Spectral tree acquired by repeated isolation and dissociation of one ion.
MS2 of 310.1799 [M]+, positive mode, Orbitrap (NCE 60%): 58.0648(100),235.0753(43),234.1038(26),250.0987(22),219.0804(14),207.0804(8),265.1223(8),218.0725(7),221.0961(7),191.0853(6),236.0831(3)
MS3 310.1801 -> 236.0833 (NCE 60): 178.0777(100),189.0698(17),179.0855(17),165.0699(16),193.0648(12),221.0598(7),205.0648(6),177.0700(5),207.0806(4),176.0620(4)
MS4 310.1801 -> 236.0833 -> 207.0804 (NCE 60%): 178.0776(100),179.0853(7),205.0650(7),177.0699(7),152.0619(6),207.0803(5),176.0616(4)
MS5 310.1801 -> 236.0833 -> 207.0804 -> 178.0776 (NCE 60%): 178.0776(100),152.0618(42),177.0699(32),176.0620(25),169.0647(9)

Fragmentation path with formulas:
C20H24NO2+ -(C4H12N)-> C16H12O2+ -(CHO)-> C15H11O+ -(CHO)-> C14H10+
formula	C20H24NO2+
smiles	COc1cc2c3c(c1OC)-c1ccccc1CC3[N+](C)(C)CC2
name	N-Methylnuciferine
